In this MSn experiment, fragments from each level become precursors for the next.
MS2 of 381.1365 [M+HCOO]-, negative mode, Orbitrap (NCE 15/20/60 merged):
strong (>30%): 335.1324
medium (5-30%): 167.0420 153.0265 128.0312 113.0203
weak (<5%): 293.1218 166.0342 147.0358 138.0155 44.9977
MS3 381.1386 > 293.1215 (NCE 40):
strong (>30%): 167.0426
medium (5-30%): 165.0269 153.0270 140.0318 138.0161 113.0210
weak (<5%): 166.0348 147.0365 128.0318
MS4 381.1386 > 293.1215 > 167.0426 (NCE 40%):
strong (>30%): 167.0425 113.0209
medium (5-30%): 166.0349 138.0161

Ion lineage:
C17H19F2N4O4- -(C3H4O3)-> C14H15F2N4O- -(C6H10N2O)-> C8H5F2N2-
Q: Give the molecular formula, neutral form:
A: C16H18F2N4O2
Q: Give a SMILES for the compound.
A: c12cc(F)c(F)cc1ncn2CC(=O)NC1CCN(C(C)=O)CC1
